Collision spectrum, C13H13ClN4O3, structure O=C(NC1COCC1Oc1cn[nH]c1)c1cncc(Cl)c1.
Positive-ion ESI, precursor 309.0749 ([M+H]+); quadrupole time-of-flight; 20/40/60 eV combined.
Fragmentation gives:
dominant (> 30 %): 111.995 [C5H3ClN+]; 135.056 [C7H7N2O+]; 139.990 [C6H3ClNO+]; 309.075 [C13H14ClN4O3+] | intermediate (5–30 %): 76.018 [C5H2N+]; 80.049 [C5H6N+]; 107.061 [C6H7N2+]; 153.066 [C7H9N2O2+]; 157.017 [C6H6ClN2O+]; 291.065 [C13H12ClN4O2+]
Ion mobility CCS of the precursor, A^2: 172.2
